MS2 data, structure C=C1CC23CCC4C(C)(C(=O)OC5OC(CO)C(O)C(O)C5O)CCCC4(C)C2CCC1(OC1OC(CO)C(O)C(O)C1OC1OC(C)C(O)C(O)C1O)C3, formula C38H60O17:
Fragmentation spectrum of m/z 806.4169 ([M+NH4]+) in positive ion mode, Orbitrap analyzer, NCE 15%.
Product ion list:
Ion m/z|INTENSITY
85.0279|16
129.0542|78
147.0647|26
273.0973|36
309.1184|100
319.2268|65
447.2741|14
465.2852|74
